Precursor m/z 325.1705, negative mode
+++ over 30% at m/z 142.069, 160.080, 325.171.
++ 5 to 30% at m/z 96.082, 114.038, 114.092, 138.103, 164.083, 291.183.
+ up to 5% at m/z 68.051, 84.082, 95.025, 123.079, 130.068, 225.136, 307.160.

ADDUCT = [M-H]-
FORMULA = C15H26N4O2S
GROUPS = alcohol; urea; thioether; pyrazole
SMILES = CC(C)c1nn(C)cc1NC(=O)N(CCO)C1CCSCC1
INSTRUMENT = Bruker timsTOF Pro 2
COLLISION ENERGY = 20/40/60 eV combined
CCS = 185.0
